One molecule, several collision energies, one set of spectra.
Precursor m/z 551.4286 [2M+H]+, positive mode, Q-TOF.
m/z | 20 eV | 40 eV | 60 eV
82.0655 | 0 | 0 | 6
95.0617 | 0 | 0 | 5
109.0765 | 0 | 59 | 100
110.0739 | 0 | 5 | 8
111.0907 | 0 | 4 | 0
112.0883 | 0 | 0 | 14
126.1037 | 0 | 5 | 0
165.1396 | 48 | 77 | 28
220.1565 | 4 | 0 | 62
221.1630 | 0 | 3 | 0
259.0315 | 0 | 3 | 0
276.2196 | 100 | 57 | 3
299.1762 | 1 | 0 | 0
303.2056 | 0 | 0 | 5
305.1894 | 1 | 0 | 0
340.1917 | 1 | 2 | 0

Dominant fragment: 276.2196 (C15H26N5+) at low energy, 109.0765 (C6H9N2+) at high energy.
Exercise: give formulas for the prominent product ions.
276.2196 C15H26N5+; 220.1565 C11H18N5+; 165.1396 C10H17N2+; 112.0883 C5H10N3+; 109.0765 C6H9N2+
What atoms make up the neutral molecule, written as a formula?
C15H25N5
Proposed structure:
Cc1n[nH]cc1CNCc1c(C)nn(C(C)(C)C)c1C
Compound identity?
[(1-tert-butyl-3,5-dimethyl-1H-pyrazol-4-yl)methyl][(3-methyl-1H-pyrazol-4-yl)methyl]amine
